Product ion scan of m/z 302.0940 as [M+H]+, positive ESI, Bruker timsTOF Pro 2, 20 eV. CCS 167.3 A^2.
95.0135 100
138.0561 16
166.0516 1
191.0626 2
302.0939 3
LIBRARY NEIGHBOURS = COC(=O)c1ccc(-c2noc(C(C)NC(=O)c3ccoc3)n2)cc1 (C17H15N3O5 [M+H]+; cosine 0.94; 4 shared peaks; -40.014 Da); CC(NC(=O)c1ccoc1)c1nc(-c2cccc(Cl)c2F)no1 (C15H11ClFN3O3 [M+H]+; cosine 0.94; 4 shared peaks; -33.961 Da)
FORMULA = C15H12FN3O3
SMILES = CC(NC(=O)c1ccoc1)c1nc(-c2cccc(F)c2)no1
